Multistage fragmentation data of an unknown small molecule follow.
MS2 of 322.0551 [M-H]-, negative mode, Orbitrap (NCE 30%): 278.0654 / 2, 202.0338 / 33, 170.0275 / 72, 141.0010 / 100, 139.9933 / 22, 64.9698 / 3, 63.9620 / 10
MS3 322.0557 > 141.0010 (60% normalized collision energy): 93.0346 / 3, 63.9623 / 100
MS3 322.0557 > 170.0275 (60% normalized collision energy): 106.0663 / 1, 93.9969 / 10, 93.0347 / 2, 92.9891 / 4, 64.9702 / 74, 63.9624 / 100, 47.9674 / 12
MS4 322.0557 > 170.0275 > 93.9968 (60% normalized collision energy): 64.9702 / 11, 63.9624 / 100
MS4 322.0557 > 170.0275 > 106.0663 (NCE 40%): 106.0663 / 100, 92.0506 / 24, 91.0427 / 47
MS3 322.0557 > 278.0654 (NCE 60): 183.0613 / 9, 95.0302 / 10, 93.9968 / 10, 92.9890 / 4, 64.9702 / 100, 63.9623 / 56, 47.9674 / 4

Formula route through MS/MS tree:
C15H13FNO4S- -(C9H8FNO2)-> C6H5O2S-
C15H13FNO4S- -(C8H5FO2)-> C7H8NO2S- -(C6H4)-> CH4NO2S-
C15H13FNO4S- -(C8H5FO2)-> C7H8NO2S- -(O2S)-> C7H8N-
C15H13FNO4S- -(CO2)-> C14H13FNO2S-
Formula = C15H14FNO4S
Smiles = c1(F)ccc(CN(C)S(=O)(=O)c2ccc(C(=O)O)cc2)cc1
